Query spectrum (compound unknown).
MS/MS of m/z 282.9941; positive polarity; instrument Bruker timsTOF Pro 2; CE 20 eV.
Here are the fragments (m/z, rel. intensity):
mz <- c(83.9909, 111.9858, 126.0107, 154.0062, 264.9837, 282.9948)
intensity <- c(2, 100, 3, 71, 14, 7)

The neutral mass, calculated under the [M+H]+ assumption, is 282.9941 - 1.0073 = 281.9868 Da.
59 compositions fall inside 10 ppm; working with C11H7ClN2O3S (+0.8 ppm; RDBE 9).
MS2 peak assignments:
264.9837 C11H6ClN2O2S+, loss of water (H2O)
154.0062 C7H5ClNO+, loss of C4H3NO2S
126.0107 C6H5ClN+, loss of C5H3NO3S
111.9858 C4H2NOS+, loss of C7H6ClNO2
What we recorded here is 3-chloro-5-(1,3-thiazole-4-amido)benzoic acid, with formula C11H7ClN2O3S and SMILES O=C(O)c1cc(Cl)cc(NC(=O)c2cscn2)c1.
